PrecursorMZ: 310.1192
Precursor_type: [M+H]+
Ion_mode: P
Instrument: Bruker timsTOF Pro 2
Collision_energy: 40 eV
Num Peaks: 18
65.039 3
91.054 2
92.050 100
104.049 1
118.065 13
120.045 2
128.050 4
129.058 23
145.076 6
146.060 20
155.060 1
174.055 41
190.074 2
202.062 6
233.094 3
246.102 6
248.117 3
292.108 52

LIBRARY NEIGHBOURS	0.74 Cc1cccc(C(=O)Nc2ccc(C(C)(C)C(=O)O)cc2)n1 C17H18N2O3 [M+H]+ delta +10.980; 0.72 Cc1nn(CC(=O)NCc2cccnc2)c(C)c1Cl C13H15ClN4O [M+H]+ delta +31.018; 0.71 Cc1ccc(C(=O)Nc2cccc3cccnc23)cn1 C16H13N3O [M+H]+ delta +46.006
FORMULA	C17H15N3O3
PRECURSOR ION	C17H16N3O3+
FRAGMENTS	292.108 C17H14N3O2+, 246.102 C16H12N3+, 174.055 C10H8NO2+, 146.060 C9H8NO+, 145.076 C9H9N2+, 129.058 C9H7N+, 118.065 C8H8N+, 92.050 C6H6N+
NEUTRAL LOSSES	H2O (water) to 292.108
SMILES	Cc1cccc(C(=O)Nc2ccc3c(ccn3CC(=O)O)c2)n1
